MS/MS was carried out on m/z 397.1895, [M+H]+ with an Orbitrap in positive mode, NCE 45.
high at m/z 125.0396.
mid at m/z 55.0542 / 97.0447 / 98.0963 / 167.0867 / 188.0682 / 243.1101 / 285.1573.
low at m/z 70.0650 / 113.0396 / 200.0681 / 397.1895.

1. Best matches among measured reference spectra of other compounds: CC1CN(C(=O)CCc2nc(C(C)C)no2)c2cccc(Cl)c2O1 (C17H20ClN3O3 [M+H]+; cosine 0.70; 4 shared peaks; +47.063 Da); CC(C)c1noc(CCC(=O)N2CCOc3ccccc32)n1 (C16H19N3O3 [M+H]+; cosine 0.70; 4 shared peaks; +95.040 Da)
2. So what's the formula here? C21H24F4N2O
3. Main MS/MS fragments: 243.1101 C12H14F3N2+, 167.0867 C10H12FO+, 125.0396 C7H6FO+, 97.0447 C6H6F+, 55.0542 C4H7+
4. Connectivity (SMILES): Fc1ccc(OCCCCN2CCN(c3cccc(C(F)(F)F)c3)CC2)cc1
